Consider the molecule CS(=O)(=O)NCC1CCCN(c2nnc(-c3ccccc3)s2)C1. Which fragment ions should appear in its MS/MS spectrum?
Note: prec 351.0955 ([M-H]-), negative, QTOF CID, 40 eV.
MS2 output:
>30%: 109.077 / 117.045 / 244.093 / 351.098. 5-30%: 93.997 / 176.028 / 216.081 / 273.118.
Collision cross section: 190.9
